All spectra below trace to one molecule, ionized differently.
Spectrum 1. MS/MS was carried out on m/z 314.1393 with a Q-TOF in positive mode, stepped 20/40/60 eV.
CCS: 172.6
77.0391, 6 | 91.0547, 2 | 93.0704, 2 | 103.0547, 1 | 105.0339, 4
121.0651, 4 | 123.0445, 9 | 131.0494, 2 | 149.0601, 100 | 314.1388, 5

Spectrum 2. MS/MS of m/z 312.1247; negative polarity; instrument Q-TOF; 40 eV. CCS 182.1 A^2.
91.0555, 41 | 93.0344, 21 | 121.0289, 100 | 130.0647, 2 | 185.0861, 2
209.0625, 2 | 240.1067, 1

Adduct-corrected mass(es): 313.1320 from 314.1393 as [M+H]+; 313.1320 from 312.1247 as [M-H]-.
1. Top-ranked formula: C18H19NO4
2. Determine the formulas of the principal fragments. from the [M-H]- precursor, 121.0289 C7H5O2-, 93.0344 C6H5O-, 91.0555 C7H7-
3. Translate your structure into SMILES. CN(Cc1ccc2c(c1)OCCO2)Cc1ccccc1C(=O)O
4. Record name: 2-({[(2,3-dihydro-1,4-benzodioxin-6-yl)methyl](methyl)amino}methyl)benzoic acid
